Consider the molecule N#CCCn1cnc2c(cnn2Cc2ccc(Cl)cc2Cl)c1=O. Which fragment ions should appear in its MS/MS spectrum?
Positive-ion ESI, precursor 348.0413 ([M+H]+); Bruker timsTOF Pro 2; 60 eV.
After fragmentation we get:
89.039 [8] 99.000 [6]
123.000 [27] 124.007 [12]
132.961 [5] 158.977 [100]
CCS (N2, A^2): 179.2
